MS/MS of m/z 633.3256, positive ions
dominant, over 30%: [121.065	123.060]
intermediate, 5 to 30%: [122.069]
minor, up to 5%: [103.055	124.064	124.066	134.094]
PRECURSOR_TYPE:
[2M+H]+
What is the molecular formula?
C18H21FN2O2
Functional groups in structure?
methoxy; urea; benzene ring; aryl fluoride
Predicted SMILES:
COc1ccc(CNC(=O)N(C)C(C)c2ccc(F)cc2)cc1
MS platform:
Bruker timsTOF Pro 2
Which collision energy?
60 eV
Collision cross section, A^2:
250.1
